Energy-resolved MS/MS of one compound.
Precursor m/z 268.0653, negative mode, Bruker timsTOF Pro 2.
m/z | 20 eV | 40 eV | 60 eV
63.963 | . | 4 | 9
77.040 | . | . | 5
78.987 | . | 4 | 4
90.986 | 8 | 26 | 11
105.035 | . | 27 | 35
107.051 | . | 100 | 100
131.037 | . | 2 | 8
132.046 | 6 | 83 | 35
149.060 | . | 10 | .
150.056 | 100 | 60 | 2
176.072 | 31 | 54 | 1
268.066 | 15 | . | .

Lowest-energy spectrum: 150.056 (C8H8NO2-) on top. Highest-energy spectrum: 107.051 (C7H7O-) on top.
- By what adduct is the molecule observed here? [M-H]-
- Peak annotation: 176.072 C10H10NO2-; 150.056 C8H8NO2-; 132.046 C8H6NO-; 107.051 C7H7O-; 105.035 C7H5O-; 90.986 C2H3O2S-
- From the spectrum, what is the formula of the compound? C12H15NO4S
- Molecular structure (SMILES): Cc1ccc(O)c(C(=O)N2CCS(=O)(=O)CC2)c1
